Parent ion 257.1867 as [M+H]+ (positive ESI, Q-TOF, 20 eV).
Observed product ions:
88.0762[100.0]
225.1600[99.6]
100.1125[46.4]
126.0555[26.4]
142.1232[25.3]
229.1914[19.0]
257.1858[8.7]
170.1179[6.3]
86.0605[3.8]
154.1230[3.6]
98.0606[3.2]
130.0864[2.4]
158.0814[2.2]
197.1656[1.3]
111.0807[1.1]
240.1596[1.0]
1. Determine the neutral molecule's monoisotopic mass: 256.1787
2. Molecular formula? C13H24N2O3
3. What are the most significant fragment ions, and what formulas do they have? 225.1600 C12H21N2O2+; 100.1125 C6H14N+; 88.0762 C4H10NO+
4. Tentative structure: COCCN1CCC(=O)NC(CC(C)(C)C)C1=O
5. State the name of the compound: 3-(2,2-dimethylpropyl)-1-(2-methoxyethyl)-1,4-diazepane-2,5-dione
